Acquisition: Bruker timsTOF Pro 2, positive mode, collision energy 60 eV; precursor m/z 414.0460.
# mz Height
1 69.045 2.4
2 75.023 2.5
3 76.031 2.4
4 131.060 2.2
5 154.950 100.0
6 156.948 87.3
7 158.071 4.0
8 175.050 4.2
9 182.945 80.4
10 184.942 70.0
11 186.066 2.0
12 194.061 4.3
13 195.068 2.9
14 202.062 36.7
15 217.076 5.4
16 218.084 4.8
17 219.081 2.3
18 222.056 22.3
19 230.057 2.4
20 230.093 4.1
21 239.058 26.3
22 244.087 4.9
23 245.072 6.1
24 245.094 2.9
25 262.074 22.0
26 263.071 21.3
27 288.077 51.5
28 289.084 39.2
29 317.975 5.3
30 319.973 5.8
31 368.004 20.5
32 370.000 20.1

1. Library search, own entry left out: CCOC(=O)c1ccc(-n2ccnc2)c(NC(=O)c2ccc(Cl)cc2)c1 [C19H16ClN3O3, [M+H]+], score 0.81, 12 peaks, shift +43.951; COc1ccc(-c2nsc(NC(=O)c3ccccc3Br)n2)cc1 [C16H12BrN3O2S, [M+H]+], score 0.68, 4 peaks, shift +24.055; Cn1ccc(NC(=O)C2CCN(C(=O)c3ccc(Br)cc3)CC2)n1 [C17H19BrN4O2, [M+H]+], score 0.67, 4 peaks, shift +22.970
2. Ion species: [M+H]+
3. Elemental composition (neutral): C19H16BrN3O3
4. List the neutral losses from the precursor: C2H6O (ethanol) to 368.004
5. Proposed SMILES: CCOC(=O)c1ccc(-n2ccnc2)c(NC(=O)c2cccc(Br)c2)c1
